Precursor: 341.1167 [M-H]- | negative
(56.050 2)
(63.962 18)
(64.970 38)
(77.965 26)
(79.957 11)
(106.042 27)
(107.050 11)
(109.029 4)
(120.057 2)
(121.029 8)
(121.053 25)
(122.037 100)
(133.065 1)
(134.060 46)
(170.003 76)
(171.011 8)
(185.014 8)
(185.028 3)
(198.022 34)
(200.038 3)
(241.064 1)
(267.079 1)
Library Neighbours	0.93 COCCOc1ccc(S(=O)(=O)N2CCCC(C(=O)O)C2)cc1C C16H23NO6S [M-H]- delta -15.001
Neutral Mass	342.1249
Formula	C15H22N2O5S
Precursor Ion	C15H21N2O5S-
Fragments	198.022 C8H8NO3S-, 170.003 C7H6O3S-, 121.053 C7H7NO-, 106.042 C7H6O-, 79.957 O3S-, 77.965 NO2S-, 64.970 HO2S-, 63.962 O2S-
Smiles	COc1ccc(S(=O)(=O)N2CCCN(CC(=O)O)CC2)cc1C
Instrument	Orbitrap ID-X
Collision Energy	NCE 60
